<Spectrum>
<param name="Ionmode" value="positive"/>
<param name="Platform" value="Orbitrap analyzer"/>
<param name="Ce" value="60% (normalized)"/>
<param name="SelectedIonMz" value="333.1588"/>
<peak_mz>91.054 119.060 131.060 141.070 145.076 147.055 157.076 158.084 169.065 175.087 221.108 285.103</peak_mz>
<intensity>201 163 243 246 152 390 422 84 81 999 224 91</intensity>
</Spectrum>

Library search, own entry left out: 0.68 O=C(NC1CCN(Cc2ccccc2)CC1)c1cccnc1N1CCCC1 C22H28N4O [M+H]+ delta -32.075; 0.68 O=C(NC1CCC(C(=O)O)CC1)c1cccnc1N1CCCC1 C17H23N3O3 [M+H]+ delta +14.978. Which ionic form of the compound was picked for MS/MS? [M+H]+. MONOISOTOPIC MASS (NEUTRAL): 332.1525. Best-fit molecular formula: C21H20N2O2. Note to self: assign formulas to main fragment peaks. 175.087 C10H11N2O+; 157.076 C10H9N2+; 147.055 C8H7N2O+; 141.070 C11H9+; 131.060 C8H7N2+. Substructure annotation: methoxy, benzene ring, imidazole. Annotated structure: COCc1nc2ccccc2n1CCOc1cccc2ccccc12.
